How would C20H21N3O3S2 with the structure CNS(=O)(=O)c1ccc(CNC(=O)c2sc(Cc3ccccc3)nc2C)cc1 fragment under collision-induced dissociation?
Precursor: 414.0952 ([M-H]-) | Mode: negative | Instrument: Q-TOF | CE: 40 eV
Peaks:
70.997 ... 48
106.066 ... 5 <C7H8N->
170.028 ... 71 <C7H8NO2S->
188.054 ... 12 <C11H10NS->
225.034 ... 100
226.029 ... 2
Collision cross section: 210.1
